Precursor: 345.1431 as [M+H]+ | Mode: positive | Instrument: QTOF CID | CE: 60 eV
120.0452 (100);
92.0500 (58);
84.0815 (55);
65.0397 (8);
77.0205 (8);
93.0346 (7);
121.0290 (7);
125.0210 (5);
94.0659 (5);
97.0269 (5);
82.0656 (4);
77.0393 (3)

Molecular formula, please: C16H19F3N2O3. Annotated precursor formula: C16H20F3N2O3+. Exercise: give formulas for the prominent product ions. 125.0210 C4H4F3O+, 97.0269 C3H4F3+, 92.0500 C6H6N+, 84.0815 C5H10N+, 82.0656 C5H8N+, 77.0205 C3H3F2+. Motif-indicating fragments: 84.0815 = tetrahydropyridinium (piperidine type). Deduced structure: C1CC(OC(=O)c2ccc(NC(=O)CCC(F)(F)F)cc2)CCN1.
